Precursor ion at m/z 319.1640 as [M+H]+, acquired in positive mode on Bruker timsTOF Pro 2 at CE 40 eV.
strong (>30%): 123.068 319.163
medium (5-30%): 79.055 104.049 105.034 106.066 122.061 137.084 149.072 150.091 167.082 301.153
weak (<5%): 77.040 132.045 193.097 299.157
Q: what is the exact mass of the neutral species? 318.1555. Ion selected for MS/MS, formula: C15H22F3N2O2+. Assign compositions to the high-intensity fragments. 167.082 C8H11N2O2+; 123.068 C7H9NO+; 105.034 C7H5O+. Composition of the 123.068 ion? C7H9NO+. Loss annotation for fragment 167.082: C7H11F3. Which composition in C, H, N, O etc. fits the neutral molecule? C15H21F3N2O2. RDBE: 5. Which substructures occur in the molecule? amide, pyridine, trifluoromethyl. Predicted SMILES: FC(F)(F)C(CC(C)(C)C)NC(=O)c1cc(CC)[nH]c(=O)c1.
